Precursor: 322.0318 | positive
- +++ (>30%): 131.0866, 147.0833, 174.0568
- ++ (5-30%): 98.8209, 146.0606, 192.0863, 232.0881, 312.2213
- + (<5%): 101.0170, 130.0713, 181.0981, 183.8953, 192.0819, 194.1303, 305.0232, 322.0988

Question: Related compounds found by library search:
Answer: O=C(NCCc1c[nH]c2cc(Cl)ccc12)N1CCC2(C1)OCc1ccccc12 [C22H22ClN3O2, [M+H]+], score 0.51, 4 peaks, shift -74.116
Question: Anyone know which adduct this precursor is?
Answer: [M+H]+
Question: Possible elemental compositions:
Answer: C12H13ClFNO4S (+2.3 ppm), C14H4FN7S (+3.8 ppm), C8H17FNO5PS2 (-7.7 ppm); 83 CHNOPSFCl formulas within 10 ppm
Question: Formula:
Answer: C12H13ClFNO4S
Question: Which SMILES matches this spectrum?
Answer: N(C1CCC(C(=O)O)C1)S(=O)(=O)c1cccc(Cl)c1F
Question: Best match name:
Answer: rac-(1R,3S)-3-(3-chloro-2-fluorobenzenesulfonamido)cyclopentane-1-carboxylic acid
Question: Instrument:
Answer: Bruker timsTOF Pro 2
Question: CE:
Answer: 20 eV
Question: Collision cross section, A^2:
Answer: 173.6
